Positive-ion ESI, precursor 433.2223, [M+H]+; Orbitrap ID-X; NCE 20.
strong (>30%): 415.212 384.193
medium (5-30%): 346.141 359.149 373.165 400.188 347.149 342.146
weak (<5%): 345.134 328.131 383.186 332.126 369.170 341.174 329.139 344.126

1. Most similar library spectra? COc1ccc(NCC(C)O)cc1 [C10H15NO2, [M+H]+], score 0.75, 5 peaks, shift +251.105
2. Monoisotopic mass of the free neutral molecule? 432.2148
3. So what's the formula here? C24H32O7
4. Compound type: Tannins / Hydrolyzable tannins
5. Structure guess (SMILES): c1(OC)cc2c(c(OC)c1OC)-c1c(cc(OC)c(OC)c1OC)CC(C)(O)C(C)C2
6. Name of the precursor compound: Schisandrin
